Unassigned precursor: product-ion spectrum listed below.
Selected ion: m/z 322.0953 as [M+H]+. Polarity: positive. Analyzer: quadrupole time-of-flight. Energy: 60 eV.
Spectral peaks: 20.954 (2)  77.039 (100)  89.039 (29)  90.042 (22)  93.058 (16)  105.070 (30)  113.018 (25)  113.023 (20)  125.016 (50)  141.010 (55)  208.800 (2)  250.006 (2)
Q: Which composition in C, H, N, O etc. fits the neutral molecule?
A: C15H16ClN3O3
Q: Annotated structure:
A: CCOc1cc(Cl)ccc1CNC(=O)c1ccc(=O)n(C)n1
